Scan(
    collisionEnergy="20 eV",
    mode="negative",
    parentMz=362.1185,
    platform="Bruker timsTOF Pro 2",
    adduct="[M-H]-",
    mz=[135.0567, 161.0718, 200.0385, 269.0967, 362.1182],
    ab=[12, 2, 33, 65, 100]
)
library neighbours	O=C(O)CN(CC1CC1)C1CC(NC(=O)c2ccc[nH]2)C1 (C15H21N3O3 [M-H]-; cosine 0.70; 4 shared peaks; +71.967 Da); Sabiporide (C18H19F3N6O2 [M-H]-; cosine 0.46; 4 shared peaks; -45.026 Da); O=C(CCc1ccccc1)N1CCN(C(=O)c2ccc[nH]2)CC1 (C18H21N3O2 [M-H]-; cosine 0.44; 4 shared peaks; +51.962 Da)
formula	C17H21N3O4S
fragments	269.0967 C12H17N2O3S-, 200.0385 C8H10NO3S-, 135.0567 C7H7N2O-
rdbe	9
smiles	CCOc1ccc(S(=O)(=O)N2CCN(C(=O)c3ccc[nH]3)CC2)cc1
name	1-(4-ethoxybenzenesulfonyl)-4-(1H-pyrrole-2-carbonyl)piperazine
